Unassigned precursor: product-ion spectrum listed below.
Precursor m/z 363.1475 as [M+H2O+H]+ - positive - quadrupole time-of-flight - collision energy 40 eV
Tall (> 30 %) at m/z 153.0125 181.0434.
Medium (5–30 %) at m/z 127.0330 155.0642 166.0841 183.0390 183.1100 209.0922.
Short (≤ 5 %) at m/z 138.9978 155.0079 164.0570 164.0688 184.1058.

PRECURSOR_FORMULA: C17H23N4O3S+
Product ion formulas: 181.0434 C8H9N2OS+, 153.0125 C6H5N2OS+, 127.0330 C5H7N2S+
What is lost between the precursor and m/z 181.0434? C9H14N2O2
Anyone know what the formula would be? C17H20N4O2S
Unsaturation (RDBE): 10
SMILES: O=C1CN(C(=O)NCc2csc(CCc3ccccc3)n2)CCN1
